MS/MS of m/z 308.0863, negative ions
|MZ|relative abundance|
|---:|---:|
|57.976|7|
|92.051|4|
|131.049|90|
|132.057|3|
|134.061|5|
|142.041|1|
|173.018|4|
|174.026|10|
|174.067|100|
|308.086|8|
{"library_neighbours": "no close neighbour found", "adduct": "[M-H]-", "formula": "C17H15N3OS", "smiles": "CC(=O)Nc1ccc(Nc2nc(-c3ccccc3)cs2)cc1", "instrument": "Orbitrap ID-X, MSn scans merged into one pseudo-MS2", "collision_energy": "stepped or merged NCE 20/40/45/60"}
